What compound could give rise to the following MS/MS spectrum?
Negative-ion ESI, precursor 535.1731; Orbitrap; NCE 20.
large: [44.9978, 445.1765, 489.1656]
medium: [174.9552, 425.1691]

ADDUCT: [M+HCOO]-
NEUTRAL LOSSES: CH2O2 (formic acid from the adduct) to 489.1656
FORMULA: C23H22F4N6O2
CLASS: Bipyridines and oligopyridines
SMILES: Cc1cc(C(C)Nc2nccc(N3C(=O)OCC3C(C)F)n2)ncc1-c1ccnc(C(F)(F)F)c1
